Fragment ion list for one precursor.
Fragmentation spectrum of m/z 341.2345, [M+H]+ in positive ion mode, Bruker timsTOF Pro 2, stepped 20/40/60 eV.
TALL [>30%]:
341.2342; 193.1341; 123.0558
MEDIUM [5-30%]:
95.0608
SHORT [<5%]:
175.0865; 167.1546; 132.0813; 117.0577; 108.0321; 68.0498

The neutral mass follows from [M+H]+ as 341.2345 - 1.0073 = 340.2272 Da.
20 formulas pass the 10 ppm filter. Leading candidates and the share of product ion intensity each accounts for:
C17H29FN4O2 -0.7 ppm, 99%
C18H33N2O2P -2.2 ppm, 99%
C20H28N4O +2.7 ppm, 99%
C17H32N4OS -7.2 ppm, 99%
Parsimony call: C20H28N4O (+2.7 ppm, RDBE 9) beats C17H29FN4O2, which covers the fragments equally but needs more heteroatom kinds.
Given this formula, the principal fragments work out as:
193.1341 C11H17N2O+, loss of C9H12N2
132.0813 C9H10N+, loss of C11H19N3O
123.0558 C6H7N2O+, loss of C14H22N2
95.0608 C5H7N2+, loss of C15H22N2O
Final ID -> CCc1c(C(=O)NCC2(c3ccccn3)CC2)cnn1C(CC)CC | C20H28N4O
